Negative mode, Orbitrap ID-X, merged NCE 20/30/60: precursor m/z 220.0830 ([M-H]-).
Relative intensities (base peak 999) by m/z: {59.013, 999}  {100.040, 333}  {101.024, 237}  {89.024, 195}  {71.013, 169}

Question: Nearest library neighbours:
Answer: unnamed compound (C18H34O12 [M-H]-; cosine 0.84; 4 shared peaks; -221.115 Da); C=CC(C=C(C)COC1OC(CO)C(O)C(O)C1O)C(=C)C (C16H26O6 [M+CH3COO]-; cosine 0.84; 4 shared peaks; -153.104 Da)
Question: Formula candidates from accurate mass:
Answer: C8H15NO6 (+1.5 ppm), C9H19NOS2 (-2.4 ppm), C9H11N5O2 (-4.5 ppm)
Question: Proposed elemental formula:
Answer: C8H15NO6
Question: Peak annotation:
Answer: 101.024 C4H5O3-; 100.040 C4H6NO2-; 89.024 C3H5O3-; 71.013 C3H3O2-; 59.013 C2H3O2-
Question: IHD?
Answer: 2
Question: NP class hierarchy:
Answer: Carbohydrates; Aminosugars and aminoglycosides; Aminosugars
Question: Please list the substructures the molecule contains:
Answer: amide; aldehyde; alcohol
Question: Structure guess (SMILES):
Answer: OCC(O)C(O)C(O)C(C=O)NC(C)=O
Question: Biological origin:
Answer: Phaseolus vulgaris, Homo sapiens
